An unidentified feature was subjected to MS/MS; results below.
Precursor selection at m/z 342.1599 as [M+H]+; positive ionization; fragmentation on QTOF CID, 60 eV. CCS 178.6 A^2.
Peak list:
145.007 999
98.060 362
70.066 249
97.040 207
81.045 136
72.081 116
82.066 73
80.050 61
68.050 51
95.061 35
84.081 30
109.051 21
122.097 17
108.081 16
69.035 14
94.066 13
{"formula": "C14H23N5O3S", "smiles": "C=CCN(C)C(=O)NC1CCN(S(=O)(=O)c2cnn(C)c2)CC1", "name": "3-methyl-1-{1-[(1-methyl-1H-pyrazol-4-yl)sulfonyl]piperidin-4-yl}-3-(prop-2-en-1-yl)urea"}
